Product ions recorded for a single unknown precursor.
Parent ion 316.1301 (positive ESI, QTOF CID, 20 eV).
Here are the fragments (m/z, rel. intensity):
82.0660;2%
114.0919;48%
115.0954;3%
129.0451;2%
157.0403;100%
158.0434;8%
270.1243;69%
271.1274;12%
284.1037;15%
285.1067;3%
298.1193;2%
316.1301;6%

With [M+H]+ as the ion type, we get M = 316.1301 - 1.0073 = 315.1228.
The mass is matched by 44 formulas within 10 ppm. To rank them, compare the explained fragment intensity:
C16H17N3O4 +2.9 ppm, 90%
C8H19ClFN7O3 +2.0 ppm, 89%
C14H14FN7O -5.0 ppm, 57%
Candidate C16H17N3O4 preferred (+2.9 ppm, RDBE 10); candidates such as C8H19ClFN7O3 achieve the same coverage only with more heteroatom kinds.
What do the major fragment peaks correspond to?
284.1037 C15H14N3O3+, loss of methanol (CH4O)
270.1243 C15H16N3O2+, loss of formic acid (or H2O + CO) (CH2O2)
157.0403 C9H5N2O+, loss of C7H13NO3
114.0919 C6H12NO+, loss of C10H6N2O3
In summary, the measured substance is COCC1(C(=O)O)CCCN1C(=O)c1cccc2nccnc12, of composition C16H17N3O4.
